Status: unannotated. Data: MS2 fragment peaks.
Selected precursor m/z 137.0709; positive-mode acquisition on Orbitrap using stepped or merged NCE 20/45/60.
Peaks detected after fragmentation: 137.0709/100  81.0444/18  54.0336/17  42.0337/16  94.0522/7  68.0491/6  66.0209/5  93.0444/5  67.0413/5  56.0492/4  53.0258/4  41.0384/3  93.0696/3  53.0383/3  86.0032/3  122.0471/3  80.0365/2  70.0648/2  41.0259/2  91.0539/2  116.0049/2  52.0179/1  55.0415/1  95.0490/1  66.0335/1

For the [M+H-H2O]+ case the neutral comes to 137.0709 + 17.0033 = 154.0742 Da.
Only C7H10N2O2 is consistent with the accurate mass at 5 ppm (-0.3 ppm, RDBE 4).
Assigned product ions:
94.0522 C5H6N2+, loss of C2H3O
93.0444 C5H5N2+, loss of C2H4O
81.0444 C4H5N2+, loss of C3H4O
66.0209 C3H2N2+, loss of C4H7O
Output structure Cn1nc(C(=O)O)cc1CC, formula C7H10N2O2.
